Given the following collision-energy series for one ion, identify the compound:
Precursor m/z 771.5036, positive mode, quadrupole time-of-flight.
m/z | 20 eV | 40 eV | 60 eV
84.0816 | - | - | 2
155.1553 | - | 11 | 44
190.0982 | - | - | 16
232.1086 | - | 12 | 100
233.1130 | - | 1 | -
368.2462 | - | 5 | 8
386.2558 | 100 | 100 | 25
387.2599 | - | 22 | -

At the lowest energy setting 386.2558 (C21H32N5O2+) is the base peak; at the highest, 232.1086 (C12H14N3O2+) is.
Q: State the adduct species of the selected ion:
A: [2M+H]+
Q: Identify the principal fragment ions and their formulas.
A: 386.2558 C21H32N5O2+; 232.1086 C12H14N3O2+; 190.0982 C10H12N3O+; 155.1553 C9H19N2+
Q: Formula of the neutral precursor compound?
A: C21H31N5O2
Q: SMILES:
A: Cc1nn(C)c2[nH]c(=O)c(CCC(=O)N3CCC(CN4CCCC4)C3)c(C)c12
